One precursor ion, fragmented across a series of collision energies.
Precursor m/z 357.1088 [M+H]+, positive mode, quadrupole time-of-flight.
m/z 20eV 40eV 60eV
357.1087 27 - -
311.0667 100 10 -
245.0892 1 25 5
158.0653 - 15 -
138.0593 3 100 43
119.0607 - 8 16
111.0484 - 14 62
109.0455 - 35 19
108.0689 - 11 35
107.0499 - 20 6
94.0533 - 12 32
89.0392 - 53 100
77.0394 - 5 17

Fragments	311.0667 C14H13F2N2O2S+, 119.0607 C7H7N2+
Formula	C16H18F2N2O3S
Smiles	N(c1cccc(C(C)(F)F)n1)S(=O)(=O)c1cccc(COCC)c1
